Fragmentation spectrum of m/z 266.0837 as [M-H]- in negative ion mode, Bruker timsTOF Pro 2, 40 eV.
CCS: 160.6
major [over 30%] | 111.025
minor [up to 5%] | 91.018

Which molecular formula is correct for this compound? C13H14FNO4. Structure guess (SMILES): O=C(O)C1CCCN1C(=O)COc1ccccc1F. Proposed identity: (2R)-1-[2-(2-fluorophenoxy)acetyl]pyrrolidine-2-carboxylic acid.
